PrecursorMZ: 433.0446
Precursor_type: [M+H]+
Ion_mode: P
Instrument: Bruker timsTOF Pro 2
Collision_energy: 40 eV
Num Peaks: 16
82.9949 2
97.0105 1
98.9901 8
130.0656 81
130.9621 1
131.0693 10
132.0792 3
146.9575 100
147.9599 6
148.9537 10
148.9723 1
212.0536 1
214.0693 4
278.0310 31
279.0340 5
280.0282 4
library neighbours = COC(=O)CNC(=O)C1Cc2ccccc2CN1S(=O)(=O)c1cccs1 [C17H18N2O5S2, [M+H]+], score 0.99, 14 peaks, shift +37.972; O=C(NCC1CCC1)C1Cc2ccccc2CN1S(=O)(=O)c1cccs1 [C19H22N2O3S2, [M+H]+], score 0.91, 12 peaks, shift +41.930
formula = C20H17ClN2O3S2
smiles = O=C(Nc1ccccc1Cl)C1Cc2ccccc2CN1S(=O)(=O)c1cccs1
name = N-(2-chlorophenyl)-2-(thiophene-2-sulfonyl)-1,2,3,4-tetrahydroisoquinoline-3-carboxamide
